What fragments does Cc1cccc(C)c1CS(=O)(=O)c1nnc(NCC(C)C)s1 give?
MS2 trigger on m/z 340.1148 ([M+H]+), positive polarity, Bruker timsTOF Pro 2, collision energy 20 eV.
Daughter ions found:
- s (above 30% of base peak): 119.0860,276.1533
- m (5-30%): 220.0908,340.1148
- w (below 5%): 99.0921,158.0745
